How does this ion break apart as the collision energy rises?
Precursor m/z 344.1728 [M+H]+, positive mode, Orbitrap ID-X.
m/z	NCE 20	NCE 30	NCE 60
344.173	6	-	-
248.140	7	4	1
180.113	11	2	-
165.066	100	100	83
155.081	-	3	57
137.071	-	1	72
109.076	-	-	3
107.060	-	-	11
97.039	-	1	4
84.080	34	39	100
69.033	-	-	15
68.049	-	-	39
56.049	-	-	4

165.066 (C8H9N2O2+) is most intense at low collision energy but is overtaken by 84.080 (C5H10N+) at high collision energy.
fragments	180.113 C9H14N3O+; 165.066 C8H9N2O2+; 137.071 C7H9N2O+; 107.060 C6H7N2+; 84.080 C5H10N+; 69.033 C4H5O+; 68.049 C4H6N+
formula	C17H21N5O3
smiles	Cc1ncn(CC(=O)N2CCCC(Oc3ncccn3)C2)c(=O)c1C
